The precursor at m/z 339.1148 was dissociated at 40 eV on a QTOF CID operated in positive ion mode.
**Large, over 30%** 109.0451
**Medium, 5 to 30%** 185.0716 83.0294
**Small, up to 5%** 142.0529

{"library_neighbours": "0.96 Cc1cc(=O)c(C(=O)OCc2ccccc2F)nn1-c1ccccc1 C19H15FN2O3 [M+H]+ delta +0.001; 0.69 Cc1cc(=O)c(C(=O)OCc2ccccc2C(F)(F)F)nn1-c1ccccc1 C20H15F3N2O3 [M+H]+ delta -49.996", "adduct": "[M+H]+", "formula": "C19H15FN2O3", "precursor_ion": "C19H16FN2O3+", "fragments": "109.0451 C7H6F+", "smiles": "Cc1cc(=O)c(C(=O)OCc2cccc(F)c2)nn1-c1ccccc1", "name": "(3-fluorophenyl)methyl 6-methyl-4-oxo-1-phenyl-1,4-dihydropyridazine-3-carboxylate"}
